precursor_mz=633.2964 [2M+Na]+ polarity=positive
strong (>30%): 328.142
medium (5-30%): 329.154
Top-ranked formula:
C16H20FN3O2
MS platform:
Bruker timsTOF Pro 2
Energy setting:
stepped 20/40/60 eV
CCS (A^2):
251.7
